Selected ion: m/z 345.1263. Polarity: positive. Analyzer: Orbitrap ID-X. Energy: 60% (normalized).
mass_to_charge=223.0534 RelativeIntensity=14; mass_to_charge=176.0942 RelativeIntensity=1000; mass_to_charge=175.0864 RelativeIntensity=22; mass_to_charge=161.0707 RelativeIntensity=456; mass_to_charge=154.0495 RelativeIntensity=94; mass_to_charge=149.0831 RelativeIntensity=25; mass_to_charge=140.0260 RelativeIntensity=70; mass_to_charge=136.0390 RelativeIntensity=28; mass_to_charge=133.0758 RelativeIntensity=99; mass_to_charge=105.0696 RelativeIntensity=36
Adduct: [M+H]+
Neutral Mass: 344.1195
Formula: C18H20N2O3S
Smiles: c12ccc(NS(=O)(=O)Cc3cccc(C)c3)cc1CCC(=O)N2C
